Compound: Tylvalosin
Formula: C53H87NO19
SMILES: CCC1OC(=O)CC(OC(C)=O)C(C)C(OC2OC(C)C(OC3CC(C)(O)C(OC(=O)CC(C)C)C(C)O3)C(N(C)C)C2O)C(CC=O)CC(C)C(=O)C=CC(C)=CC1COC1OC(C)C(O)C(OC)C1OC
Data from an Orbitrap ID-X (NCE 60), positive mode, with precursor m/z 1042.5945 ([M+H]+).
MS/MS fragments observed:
peak_mz, Intensity
57.070, 8
73.052, 10
79.054, 24
81.070, 13
83.049, 33
85.065, 8
88.075, 26
109.065, 100
